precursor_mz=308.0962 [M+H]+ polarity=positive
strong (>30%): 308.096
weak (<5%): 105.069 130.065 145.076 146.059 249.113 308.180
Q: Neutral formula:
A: C16H13N5S
Q: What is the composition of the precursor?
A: C16H14N5S+
Q: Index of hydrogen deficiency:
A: 13
Q: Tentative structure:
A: c1ccc(CCc2nn3c(-c4ccccn4)nnc3s2)cc1
Q: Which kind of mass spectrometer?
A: Orbitrap ID-X
Q: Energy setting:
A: NCE 20%
